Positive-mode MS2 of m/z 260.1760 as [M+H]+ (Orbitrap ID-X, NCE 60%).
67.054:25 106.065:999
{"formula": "C15H21N3O", "groups": "urea; pyridine", "smiles": "O=C(NCCc1ccncc1)N1CC(CC2CC2)C1"}
